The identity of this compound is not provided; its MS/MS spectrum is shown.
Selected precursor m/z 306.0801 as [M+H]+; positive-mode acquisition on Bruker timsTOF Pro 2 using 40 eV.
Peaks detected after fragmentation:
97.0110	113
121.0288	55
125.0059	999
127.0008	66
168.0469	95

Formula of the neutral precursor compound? C15H15NO4S
Report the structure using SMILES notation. Cc1cscc1C(=O)NCCOc1ccc(C(=O)O)cc1
